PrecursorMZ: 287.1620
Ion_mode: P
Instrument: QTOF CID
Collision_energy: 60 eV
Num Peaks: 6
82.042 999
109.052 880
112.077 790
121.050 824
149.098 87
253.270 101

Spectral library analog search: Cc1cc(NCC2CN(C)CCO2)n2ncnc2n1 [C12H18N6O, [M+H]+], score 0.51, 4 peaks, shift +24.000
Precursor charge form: [M+H]+
Molecular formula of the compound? C14H18N6O
What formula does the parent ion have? C14H19N6O+
Annotate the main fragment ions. 121.050 C5H5N4+, 112.077 C6H10NO+
What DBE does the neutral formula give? 9
Deduced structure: N(c1nccn2c(C3CC3)nnc12)C1CCC(=O)NC1C
